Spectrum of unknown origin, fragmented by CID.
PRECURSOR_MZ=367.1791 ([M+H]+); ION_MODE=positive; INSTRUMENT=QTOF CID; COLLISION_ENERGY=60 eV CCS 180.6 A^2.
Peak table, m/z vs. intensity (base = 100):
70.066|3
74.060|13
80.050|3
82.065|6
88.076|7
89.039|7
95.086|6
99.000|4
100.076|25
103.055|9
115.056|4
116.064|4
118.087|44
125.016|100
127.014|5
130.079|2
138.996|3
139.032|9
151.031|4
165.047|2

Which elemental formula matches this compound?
C19H27ClN2O3
Predicted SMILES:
O=C(NCC1(c2cccc(Cl)c2)CCCCC1)N1CCOC(CO)C1
Identified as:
N-{[1-(3-chlorophenyl)cyclohexyl]methyl}-2-(hydroxymethyl)morpholine-4-carboxamide
